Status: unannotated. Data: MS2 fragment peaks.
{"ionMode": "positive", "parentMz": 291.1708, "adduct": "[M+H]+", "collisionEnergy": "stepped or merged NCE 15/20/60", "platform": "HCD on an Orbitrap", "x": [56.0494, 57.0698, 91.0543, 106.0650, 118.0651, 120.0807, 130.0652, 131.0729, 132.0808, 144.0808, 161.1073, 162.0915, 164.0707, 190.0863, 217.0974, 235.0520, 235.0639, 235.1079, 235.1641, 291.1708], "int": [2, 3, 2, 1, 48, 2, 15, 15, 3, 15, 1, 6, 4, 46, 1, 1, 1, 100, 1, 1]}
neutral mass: 290.1630
precursor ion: C16H23N2O3+
fragments: 235.1079 C12H15N2O3+; 190.0863 C11H12NO2+; 144.0808 C10H10N+; 131.0729 C9H9N+; 118.0651 C8H8N+
neutral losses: C4H8 (butene) to 235.1079
diagnostic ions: 91.0543 = benzyl/tropylium; 57.0698 = butyl cation
formula: C16H22N2O3
rdbe: 7
groups: ester; lactam; primary amine; benzene ring
smiles: CC(C)(C)OC(=O)CN1C(=O)C(N)CCc2ccccc21
